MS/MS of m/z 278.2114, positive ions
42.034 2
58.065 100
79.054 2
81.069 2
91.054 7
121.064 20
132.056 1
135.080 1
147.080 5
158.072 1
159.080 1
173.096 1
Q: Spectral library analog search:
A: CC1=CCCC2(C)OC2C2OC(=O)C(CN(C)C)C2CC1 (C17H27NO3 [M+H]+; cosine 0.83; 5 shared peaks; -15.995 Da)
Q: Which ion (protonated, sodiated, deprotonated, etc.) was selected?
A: [M+H]+
Q: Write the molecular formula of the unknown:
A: C17H27NO2
Q: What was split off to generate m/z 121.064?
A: C9H19NO
Q: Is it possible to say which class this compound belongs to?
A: Benzenoids > Phenol ethers > Anisoles
Q: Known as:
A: venlafaxine
Q: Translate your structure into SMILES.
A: COc1ccc(C(CN(C)C)C2(O)CCCCC2)cc1
Q: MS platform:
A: Orbitrap ID-X
Q: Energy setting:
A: NCE 60%
